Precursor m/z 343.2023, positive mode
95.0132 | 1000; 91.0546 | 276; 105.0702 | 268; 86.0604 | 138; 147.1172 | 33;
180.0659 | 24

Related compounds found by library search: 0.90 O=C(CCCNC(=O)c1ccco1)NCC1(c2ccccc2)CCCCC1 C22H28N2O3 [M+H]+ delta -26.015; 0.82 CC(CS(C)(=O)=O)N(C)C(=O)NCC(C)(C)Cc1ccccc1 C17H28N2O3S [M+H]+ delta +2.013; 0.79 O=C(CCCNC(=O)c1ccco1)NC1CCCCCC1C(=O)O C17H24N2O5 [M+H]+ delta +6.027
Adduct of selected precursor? [M+H]+
Possible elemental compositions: C20H26N2O3 (+2.0 ppm), C14H28F2N2O5 (-4.7 ppm), C14H27N6O2P (+5.0 ppm), C12H31ClN6OS (-5.4 ppm), C13H31FN4OS2 (+7.9 ppm); 40 CHNOPSFCl formulas within 10 ppm
Which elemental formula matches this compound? C20H26N2O3
What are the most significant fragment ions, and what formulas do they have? 147.1172 C11H15+, 105.0702 C8H9+, 95.0132 C5H3O2+, 86.0604 C4H8NO+
Predicted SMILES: c1ccccc1C(C)(C)C(C)NC(=O)CCCNC(=O)c1ccco1
Name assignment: 4-[(furan-2-yl)formamido]-N-(3-methyl-3-phenylbutan-2-yl)butanamide
Which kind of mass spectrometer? Bruker timsTOF Pro 2
CE: 40 eV
CCS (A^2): 184.6
